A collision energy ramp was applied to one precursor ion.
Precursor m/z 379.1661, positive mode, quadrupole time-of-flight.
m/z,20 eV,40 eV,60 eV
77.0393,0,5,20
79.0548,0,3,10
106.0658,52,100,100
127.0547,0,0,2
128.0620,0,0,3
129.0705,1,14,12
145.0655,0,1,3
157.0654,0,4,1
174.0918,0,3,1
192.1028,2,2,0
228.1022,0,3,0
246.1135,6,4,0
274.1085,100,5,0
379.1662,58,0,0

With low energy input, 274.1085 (C15H16NO4+) is the prominent product ion; with high energy input, 106.0658 (C7H8N+) is.
- Adduct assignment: [M+H]+
- Identify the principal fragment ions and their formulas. 274.1085 C15H16NO4+, 129.0705 C10H9+, 106.0658 C7H8N+, 79.0548 C6H7+, 77.0393 C6H5+
- So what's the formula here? C22H22N2O4
- Give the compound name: (3S,4R)-1-(5-oxo-1-phenylpyrrolidine-3-carbonyl)-4-phenylpyrrolidine-3-carboxylic acid
- Give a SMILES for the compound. C1C(C(=O)O)C(c2ccccc2)CN1C(=O)C1CC(=O)N(c2ccccc2)C1
